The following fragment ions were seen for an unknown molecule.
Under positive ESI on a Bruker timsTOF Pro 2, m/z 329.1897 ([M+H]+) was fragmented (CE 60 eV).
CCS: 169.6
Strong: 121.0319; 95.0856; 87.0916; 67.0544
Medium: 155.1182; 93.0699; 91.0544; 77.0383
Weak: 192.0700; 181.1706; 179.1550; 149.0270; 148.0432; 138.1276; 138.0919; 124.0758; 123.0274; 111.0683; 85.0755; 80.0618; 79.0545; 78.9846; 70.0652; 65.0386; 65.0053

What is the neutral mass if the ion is [M+H]+? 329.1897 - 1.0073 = 328.1824 Da.
Taking C16H28N2O3S from the 34 candidates at 10 ppm (+1.1 ppm error, RDBE 4).
Assigned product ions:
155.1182 C8H15N2O+, loss of C8H14O2S
138.0919 C8H12NO+, loss of C8H17NO2S
121.0319 C4H9O2S+, loss of C12H20N2O
95.0856 C7H11+, loss of C9H18N2O3S
93.0699 C7H9+, loss of C9H20N2O3S
91.0544 C7H7+, loss of C9H22N2O3S
87.0916 C4H11N2+, loss of C12H18O3S
77.0383 C6H5+, loss of C10H24N2O3S
67.0544 C5H7+, loss of C11H22N2O3S
Annotated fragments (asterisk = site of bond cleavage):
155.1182 *CCCC(=O)N1CCN(*)CC1
121.0319 *CCCS(C)(=O)=O
95.0856 *C1CC2CCC1C2
93.0699 *C1CC2CCC1C2
Output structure CS(=O)(=O)CCCC(=O)N1CCN(C2CC3CCC2C3)CC1, formula C16H28N2O3S.
